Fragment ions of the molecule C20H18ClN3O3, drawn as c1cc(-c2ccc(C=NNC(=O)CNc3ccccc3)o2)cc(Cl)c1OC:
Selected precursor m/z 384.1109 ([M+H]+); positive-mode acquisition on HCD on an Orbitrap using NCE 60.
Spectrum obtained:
dominant, 30-100%: m/z 106.0647 [C7H8N+], 235.0395
intermediate, 5-30%: m/z 169.0049, 179.0256 [C10H8ClO+], 220.0162 [C11H7ClNO2+], 251.0583 [C12H12ClN2O2+]
minor, 0-5%: m/z 77.0382 [C6H5+], 79.0538 [C6H7+], 95.0487, 158.0724, 198.0787, 221.0362, 233.0477 [C12H10ClN2O+]
